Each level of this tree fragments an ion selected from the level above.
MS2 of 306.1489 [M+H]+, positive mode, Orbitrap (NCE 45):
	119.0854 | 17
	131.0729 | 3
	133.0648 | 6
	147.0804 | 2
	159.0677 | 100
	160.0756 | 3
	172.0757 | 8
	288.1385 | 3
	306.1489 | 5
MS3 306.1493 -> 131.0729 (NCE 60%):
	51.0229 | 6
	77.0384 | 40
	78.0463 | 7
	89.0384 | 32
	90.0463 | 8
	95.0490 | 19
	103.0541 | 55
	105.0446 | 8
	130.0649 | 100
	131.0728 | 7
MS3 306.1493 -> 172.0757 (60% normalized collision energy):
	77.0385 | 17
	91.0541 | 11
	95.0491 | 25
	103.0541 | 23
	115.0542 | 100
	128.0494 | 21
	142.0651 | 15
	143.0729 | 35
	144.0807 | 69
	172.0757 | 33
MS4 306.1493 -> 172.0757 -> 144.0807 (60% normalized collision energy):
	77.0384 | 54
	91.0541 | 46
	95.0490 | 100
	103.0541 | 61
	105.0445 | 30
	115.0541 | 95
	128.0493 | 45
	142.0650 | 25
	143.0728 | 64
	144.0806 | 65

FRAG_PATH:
C20H20NO2+ -(C11H11O2)-> C9H9N+
C20H20NO2+ -(C9H10O)-> C11H10NO+ -(CO)-> C10H10N+
{"formula": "C20H19NO2", "smiles": "Cc1cc(C(=O)COc2cccc3ccc(C)nc23)ccc1C"}
